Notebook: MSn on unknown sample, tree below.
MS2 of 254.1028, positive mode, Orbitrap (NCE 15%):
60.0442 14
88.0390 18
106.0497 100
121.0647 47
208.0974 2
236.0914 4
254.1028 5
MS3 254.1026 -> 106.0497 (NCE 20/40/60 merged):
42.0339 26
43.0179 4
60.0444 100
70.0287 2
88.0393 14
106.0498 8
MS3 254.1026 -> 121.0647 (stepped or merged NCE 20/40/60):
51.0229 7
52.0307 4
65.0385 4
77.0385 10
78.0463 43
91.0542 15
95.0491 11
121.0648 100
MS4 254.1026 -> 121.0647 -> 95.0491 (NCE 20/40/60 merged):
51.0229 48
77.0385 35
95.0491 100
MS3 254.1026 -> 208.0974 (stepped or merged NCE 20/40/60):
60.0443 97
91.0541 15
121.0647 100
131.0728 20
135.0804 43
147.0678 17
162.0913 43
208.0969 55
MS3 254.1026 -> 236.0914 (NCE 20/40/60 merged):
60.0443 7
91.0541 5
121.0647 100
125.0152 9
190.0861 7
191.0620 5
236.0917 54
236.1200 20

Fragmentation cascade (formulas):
C12H16NO5+ -(C9H8O2)-> C3H8NO3+
C12H16NO5+ -(C4H7NO4)-> C8H9O+ -(C2H2)-> C6H7O+
C12H16NO5+ -(CH2O2)-> C11H14NO3+
C12H16NO5+ -(H2O)-> C12H14NO4+
{"adduct": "[M+H]+", "formula": "C12H15NO5", "smiles": "COc1ccc(CC(=O)NC(CO)C(=O)O)cc1"}
